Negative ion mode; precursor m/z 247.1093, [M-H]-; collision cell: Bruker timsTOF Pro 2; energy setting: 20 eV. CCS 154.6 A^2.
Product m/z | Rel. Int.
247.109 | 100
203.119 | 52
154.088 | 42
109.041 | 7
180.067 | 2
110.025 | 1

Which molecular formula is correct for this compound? C13H16N2O3. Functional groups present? carboxylic acid, amide, piperidine. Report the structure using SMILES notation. C1(C(=O)O)CC12CCN(C(=O)c1ccc[nH]1)CC2.
